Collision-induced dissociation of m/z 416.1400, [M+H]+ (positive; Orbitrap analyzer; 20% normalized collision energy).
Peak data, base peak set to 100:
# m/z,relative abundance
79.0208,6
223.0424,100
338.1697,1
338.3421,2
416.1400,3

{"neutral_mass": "415.1314", "candidate_formulas": "C20H22F4NO2P (+0.7 ppm), C19H18F5N3O2 (+1.9 ppm), C19H21N5O4S (+3.1 ppm); 84 CHNOPSFCl formulas within 5 ppm", "formula": "C19H21N5O4S", "fragments": "223.0424 C11H11O3S+; 79.0208 C2H7OS+", "rdbe": "12", "groups": "amide, sulfone, nitrile, benzene ring, morpholine, pyrazole", "smiles": "N#Cc1c(N2CCOCC2)n[nH]c1NC(=O)c1ccc(S(=O)(=O)CC2CC2)cc1"}
